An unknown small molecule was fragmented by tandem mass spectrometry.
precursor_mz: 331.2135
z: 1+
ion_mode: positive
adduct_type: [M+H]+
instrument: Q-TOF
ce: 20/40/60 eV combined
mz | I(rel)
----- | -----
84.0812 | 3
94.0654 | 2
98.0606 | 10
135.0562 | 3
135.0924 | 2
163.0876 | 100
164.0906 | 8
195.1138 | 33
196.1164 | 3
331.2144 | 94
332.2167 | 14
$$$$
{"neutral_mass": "330.2056", "precursor_ion": "C18H27N4O2+", "fragments": "195.1138 C10H15N2O2+; 163.0876 C9H11N2O+; 135.0562 C7H7N2O+; 98.0606 C5H8NO+", "formula": "C18H26N4O2", "rdbe": "8", "groups": "amide, pyrrolidine, pyrazole", "smiles": "n1(C)nc2c(c1C(=O)N1CCC(C(=O)N3CCCC3)C1)CCCC2"}
